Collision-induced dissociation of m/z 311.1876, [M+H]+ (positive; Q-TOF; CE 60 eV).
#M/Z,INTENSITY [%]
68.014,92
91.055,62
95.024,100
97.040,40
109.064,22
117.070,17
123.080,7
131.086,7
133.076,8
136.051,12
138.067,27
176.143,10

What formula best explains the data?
C18H22N4O
Suggested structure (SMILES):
Cc1ncc(C(=O)N2CCC(Cc3ccccc3)CC2)c(N)n1
